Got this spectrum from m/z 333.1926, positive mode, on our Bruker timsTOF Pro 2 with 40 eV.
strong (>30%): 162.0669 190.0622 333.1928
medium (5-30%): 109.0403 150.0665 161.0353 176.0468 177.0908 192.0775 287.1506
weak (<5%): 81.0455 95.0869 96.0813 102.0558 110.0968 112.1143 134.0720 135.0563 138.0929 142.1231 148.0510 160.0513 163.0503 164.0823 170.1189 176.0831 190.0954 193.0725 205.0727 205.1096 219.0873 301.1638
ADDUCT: [M+H]+
FORMULA: C17H24N4O3
SMILES: COCC1CCCN(C(=O)c2c(C)nc3ccc(OC)nn23)CC1
